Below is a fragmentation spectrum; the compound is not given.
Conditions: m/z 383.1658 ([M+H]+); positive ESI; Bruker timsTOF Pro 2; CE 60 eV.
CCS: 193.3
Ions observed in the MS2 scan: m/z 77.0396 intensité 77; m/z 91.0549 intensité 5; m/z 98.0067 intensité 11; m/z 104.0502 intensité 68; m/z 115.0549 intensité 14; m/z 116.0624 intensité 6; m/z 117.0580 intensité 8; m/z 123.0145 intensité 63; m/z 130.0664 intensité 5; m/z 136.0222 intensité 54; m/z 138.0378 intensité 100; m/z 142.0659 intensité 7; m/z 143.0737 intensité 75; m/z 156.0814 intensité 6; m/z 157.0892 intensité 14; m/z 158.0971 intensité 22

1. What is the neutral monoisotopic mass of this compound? 382.1576
2. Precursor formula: C19H23N6OS+
3. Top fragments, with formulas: 138.0378 C7H8NS+, 136.0222 C7H6NS+, 123.0145 C6H5NS+, 98.0067 C4H4NS+, 77.0396 C6H5+
4. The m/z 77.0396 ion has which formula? C6H5+
5. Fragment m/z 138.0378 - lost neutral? C12H15N5O
6. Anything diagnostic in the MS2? 77.0396 = phenyl
7. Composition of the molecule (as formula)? C19H22N6OS
8. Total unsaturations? 12
9. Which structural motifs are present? urea; benzene ring; thiazole
10. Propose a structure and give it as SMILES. CC(C)(NC(=O)NC(c1nccs1)C1CC1)c1cn(-c2ccccc2)nn1
